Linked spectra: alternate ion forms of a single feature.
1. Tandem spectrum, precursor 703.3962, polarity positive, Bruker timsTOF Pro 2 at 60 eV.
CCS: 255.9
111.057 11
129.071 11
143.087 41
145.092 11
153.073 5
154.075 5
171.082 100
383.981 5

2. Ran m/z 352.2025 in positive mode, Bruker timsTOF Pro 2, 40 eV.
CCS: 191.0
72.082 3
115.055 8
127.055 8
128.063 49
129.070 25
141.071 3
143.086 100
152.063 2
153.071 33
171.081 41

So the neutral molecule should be 351.1945 from 703.3962 as [2M+H]+; 351.1952 from 352.2025 as [M+H]+.
Predicted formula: C21H25N3O2
What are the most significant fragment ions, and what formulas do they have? from the [M+H]+ precursor, 171.081 C12H11O+; 153.071 C12H9+; 143.086 C11H11+; 129.070 C10H9+; 128.063 C10H8+
Structure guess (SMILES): CC(C)C(NC(=O)C1CC12CCc1ccccc12)c1nc(C2CC2)no1
